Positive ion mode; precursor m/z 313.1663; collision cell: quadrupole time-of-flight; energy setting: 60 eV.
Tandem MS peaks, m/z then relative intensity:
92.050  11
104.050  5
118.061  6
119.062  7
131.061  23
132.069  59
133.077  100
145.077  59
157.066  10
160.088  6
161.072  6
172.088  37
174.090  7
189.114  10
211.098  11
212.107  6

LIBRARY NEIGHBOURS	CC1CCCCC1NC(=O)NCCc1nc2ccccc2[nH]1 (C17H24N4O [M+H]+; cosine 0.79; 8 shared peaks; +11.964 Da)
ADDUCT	[M+H]+
FORMULA	C17H20N4O2
FRAGMENTS	145.077 C9H9N2+, 133.077 C8H9N2+, 132.069 C8H8N2+
GROUPS	lactam; aniline nitrogen; benzene ring
SMILES	CC1CN(Cc2noc(C3CC3)n2)c2ccccc2N(C)C1=O
